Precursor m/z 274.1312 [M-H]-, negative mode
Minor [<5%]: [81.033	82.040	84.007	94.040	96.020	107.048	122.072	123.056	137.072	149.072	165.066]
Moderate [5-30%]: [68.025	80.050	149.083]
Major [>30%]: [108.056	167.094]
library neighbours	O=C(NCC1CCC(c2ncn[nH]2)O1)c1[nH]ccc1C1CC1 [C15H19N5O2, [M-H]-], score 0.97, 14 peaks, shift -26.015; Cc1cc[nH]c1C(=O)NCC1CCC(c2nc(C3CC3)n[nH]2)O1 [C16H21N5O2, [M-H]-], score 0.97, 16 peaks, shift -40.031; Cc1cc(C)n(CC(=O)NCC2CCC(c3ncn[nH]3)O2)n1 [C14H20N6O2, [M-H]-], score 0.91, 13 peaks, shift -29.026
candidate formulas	C13H17N5O2 (+0.9 ppm), C8H20F3N5S (-2.5 ppm), C10H18FN5O3 (-3.2 ppm), C11H16F3N5 (+9.8 ppm); 12 CHNOPSFCl formulas within 10 ppm
formula	C13H17N5O2
groups	amide
smiles	Cc1cc[nH]c1C(=O)NCC1CCC(c2ncn[nH]2)O1
name	3-methyl-N-{[(2R,5S)-5-(1H-1,2,4-triazol-5-yl)oxolan-2-yl]methyl}-1H-pyrrole-2-carboxamide
instrument	Bruker timsTOF Pro 2
collision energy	40 eV
ccs	161.7
